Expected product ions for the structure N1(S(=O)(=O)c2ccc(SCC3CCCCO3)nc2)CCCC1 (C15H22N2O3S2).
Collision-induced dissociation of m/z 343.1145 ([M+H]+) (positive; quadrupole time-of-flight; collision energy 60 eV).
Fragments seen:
idx  MZ  Abundance  annotation
1  68.0499  0.17  C4H6N+
2  70.0654  0.79  C4H8N+
3  77.0389  0.41
4  78.0341  0.62  C5H4N+
5  79.0545  1.00  C6H7+
6  80.0497  0.16  C5H6N+
7  81.0701  0.74  C6H9+
8  85.0109  0.43  C4H5S+
9  111.0142  0.62  C5H5NS+
10  112.0223  0.76  C5H6NS+
11  117.0576  0.26
12  123.0146  0.16  C6H5NS+
13  124.0217  0.16  C6H6NS+
14  127.0096  0.20
15  128.0174  0.38
16  136.0223  0.23  C7H6NS+
17  138.0382  0.19  C7H8NS+
18  140.0172  0.16
19  149.0301  0.27  C8H7NS+
20  150.0374  0.20  C8H8NS+
CCS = 181.3
